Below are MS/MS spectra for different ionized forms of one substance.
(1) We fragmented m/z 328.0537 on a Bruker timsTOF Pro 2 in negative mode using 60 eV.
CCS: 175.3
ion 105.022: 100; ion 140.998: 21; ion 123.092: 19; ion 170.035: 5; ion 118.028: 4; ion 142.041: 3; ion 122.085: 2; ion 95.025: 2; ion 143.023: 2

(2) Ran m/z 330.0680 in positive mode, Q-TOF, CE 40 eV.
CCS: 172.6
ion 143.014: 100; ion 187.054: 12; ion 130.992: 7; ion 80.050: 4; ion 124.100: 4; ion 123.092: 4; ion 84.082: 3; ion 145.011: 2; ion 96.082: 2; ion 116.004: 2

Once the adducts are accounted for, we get 329.0610 from 328.0537 as [M-H]-, 329.0607 from 330.0680 as [M+H]+.
Question: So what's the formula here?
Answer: C13H16ClN3O3S
Question: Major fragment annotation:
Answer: from the [M+H]+ precursor, 187.054 C7H11N2O2S+; 130.992 C3H3N2O2S+; 124.100 C7H12N2+; 123.092 C7H11N2+; 80.050 C5H6N+
Question: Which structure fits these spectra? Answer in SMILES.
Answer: CC(C)Cn1cnc(S(=O)(=O)Nc2cc(O)ccc2Cl)c1
